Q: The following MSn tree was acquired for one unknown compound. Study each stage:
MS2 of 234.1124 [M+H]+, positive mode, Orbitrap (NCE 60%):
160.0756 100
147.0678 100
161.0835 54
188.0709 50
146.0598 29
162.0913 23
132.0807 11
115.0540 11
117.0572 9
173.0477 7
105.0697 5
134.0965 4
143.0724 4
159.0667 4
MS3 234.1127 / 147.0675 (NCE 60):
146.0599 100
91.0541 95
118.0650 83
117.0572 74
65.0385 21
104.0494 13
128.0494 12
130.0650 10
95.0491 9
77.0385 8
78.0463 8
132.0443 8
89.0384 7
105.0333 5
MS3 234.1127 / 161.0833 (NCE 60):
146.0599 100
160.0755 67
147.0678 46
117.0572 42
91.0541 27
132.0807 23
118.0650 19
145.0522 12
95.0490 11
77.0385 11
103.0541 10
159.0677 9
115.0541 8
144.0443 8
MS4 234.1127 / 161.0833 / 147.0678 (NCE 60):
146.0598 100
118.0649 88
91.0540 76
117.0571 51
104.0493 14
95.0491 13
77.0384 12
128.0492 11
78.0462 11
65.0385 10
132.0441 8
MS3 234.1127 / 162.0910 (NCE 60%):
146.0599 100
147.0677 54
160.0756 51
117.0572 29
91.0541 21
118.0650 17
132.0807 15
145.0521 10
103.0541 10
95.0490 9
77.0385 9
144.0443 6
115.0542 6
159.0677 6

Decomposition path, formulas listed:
C13H16NO3+, minus C4H7O2 gives C9H9NO+
C13H16NO3+, minus C3H5O2 gives C10H11NO+, minus CH2 gives C9H9NO+
C13H16NO3+, minus C3H4O2 gives C10H12NO+
{"formula": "C13H15NO3", "smiles": "CCOC(=O)c1c(C)n(C)c2ccc(O)cc12", "name": "Mecarbinate"}
